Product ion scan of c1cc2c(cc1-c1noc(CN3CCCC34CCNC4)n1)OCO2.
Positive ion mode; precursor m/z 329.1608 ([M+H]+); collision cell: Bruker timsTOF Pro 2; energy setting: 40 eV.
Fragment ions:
Large (> 30 %)	139.1234 [C8H15N2+]
Medium (5–30 %)	80.0498 [C5H6N+] / 84.0813 [C5H10N+] / 96.0811 [C6H10N+] / 108.0811 [C7H10N+] / 110.0970 [C7H12N+]
Small (≤ 5 %)	82.0655 [C5H8N+] / 111.0920 [C6H11N2+] / 122.0968 [C8H12N+] / 123.1045 [C8H13N+]
CCS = 180.0
